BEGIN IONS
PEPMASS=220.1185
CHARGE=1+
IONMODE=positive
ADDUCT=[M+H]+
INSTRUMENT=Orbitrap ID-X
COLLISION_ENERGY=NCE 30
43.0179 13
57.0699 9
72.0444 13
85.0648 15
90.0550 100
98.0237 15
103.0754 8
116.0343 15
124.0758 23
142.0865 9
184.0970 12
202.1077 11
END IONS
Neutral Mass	219.1107
Candidate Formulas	C10H21NS2 (-1.5 ppm), C5H13F4N5 (+2.4 ppm), C9H17NO5 (+2.5 ppm); 4 CHNOPSFCl formulas within 5 ppm
Formula	C9H17NO5
Precursor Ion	C9H18NO5+
Fragments	184.0970 C9H14NO3+; 124.0758 C7H10NO+; 116.0343 C4H6NO3+; 98.0237 C4H4NO2+; 90.0550 C3H8NO2+; 85.0648 C5H9O+; 72.0444 C3H6NO+; 43.0179 C2H3O+
Neutral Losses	H4O2 (two waters) to 184.0970
Rdbe	2
Class	Organooxygen compounds / Alcohols and polyols
Np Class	Amino acids and Peptides; Small peptides
Smiles	CC(C)(CO)C(O)C(=O)NCCC(=O)O
Name	pantothenic acid
Reported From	Caenorhabditis elegans
